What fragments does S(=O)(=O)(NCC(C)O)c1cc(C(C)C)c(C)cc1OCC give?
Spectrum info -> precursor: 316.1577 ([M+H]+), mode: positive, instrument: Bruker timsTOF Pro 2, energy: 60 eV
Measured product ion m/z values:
strong (> 30 %) | 91.055,105.071,133.065
medium (5–30 %) | 77.040,79.055,103.055,107.086,109.066,115.055,117.071,119.087,120.094,121.066,134.073,165.038,182.040
weak (≤ 5 %) | 107.051,120.058,135.027,163.023
Collision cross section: 176.8
